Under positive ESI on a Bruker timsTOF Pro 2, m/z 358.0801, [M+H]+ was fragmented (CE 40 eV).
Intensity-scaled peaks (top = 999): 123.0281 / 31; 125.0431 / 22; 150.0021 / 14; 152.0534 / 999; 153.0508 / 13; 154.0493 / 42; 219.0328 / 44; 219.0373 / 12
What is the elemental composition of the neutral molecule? C16H15N5OS2. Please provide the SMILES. Cn1c(=O)c2sccc2n2c(CN3CCc4sccc4C3)nnc12.
